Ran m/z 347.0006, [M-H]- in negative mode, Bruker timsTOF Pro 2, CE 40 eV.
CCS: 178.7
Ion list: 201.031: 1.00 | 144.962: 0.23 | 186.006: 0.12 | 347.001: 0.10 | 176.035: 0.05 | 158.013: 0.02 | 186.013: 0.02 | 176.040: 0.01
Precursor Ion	C16H9Cl2N2O3-
Formula	C16H10Cl2N2O3
Smiles	CN1C(=O)c2ccc(NC(=O)c3cc(Cl)cc(Cl)c3)cc2C1=O
